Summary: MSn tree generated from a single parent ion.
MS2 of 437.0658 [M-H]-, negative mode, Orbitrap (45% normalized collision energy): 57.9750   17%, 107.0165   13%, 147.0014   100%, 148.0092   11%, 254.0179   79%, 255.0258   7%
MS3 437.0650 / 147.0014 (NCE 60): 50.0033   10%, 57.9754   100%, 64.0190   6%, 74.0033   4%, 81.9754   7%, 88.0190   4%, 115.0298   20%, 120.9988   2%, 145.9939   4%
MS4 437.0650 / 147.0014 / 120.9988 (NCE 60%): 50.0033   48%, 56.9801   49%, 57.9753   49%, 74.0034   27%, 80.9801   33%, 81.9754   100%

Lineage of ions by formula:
C19H21N2O4S3-, minus C12H18O4S2 gives C7H3N2S-, minus CN gives C6H3NS-
FORMULA	C19H22N2O4S3
NAME	1-(2,5-DIMETHYLPHENYL)-N-[2-(PROPANE-1-SULFONYL)-1,3-BENZOTHIAZOL-6-YL]METHANESULFONAMIDE
SMILES	CCCS(=O)(=O)c1nc2ccc(NS(=O)(=O)Cc3cc(C)ccc3C)cc2s1
